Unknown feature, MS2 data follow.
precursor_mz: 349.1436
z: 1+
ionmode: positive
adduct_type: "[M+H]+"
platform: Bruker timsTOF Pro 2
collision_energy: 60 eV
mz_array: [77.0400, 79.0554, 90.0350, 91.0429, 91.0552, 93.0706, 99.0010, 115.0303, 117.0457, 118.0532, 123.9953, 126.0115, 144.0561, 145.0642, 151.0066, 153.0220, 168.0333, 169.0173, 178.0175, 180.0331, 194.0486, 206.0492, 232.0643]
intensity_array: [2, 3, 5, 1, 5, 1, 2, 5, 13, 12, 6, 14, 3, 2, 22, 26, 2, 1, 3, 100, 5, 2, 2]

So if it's [M+H]+, the molecule itself is 349.1436 - 1.0073 = 348.1363 Da.
formula_candidates=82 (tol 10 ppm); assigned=C17H21ClN4O2; error=+2.9 ppm; rdbe=9
So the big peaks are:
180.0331 C8H7ClN3+, loss of C9H15NO2
153.0220 C7H6ClN2+, loss of C10H16N2O2
151.0066 C7H4ClN2+, loss of C10H18N2O2
126.0115 C6H5ClN+, loss of C11H17N3O2
118.0532 C7H6N2+, loss of C10H16ClN2O2
Final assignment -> (2R,5S)-5-[1-(5-chloro-3-cyano-4-methylpyridin-2-yl)piperidin-4-yl]oxolane-2-carboxamide, C17H21ClN4O2, Cc1c(Cl)cnc(N2CCC(C3CCC(C(N)=O)O3)CC2)c1C#N
